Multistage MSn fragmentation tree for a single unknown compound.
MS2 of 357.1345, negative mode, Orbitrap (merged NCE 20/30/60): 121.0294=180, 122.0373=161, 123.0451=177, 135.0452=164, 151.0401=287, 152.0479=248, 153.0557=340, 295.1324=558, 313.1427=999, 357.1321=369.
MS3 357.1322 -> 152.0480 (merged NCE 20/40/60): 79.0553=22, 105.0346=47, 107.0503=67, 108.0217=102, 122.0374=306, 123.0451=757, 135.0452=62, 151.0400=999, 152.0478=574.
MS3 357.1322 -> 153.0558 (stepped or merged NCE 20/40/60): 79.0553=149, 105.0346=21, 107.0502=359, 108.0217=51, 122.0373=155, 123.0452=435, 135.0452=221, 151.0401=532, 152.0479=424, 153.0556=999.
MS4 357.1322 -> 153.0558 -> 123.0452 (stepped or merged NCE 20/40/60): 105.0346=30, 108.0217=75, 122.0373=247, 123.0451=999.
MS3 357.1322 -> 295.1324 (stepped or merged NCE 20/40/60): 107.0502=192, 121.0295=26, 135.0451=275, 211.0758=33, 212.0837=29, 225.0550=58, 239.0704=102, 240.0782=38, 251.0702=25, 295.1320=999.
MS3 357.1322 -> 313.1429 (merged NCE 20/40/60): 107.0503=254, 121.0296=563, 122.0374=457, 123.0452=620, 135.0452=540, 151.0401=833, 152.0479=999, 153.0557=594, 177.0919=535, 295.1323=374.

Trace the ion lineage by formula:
C20H21O6- -(C12H13O3)-> C8H8O3-
C20H21O6- -(C12H12O3)-> C8H9O3- -(CH2O)-> C7H7O2-
C20H21O6- -(CH2O3)-> C19H19O3-
C20H21O6- -(CO2)-> C19H21O4-
- Precursor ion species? [M-H]-
- Molecular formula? C20H22O6
- Predicted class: Benzene and substituted derivatives / Diphenylethers
- Any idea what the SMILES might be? CC(C)=CCc1ccc(Oc2c(O)cc(C)cc2CO)c(C(=O)O)c1O
- Record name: 2-Hydroxy-6-[2-hydroxy-6-(hydroxymethyl)-4-methyl-phenoxy]-3-(3-methylbut-2-enyl)benzoic acid
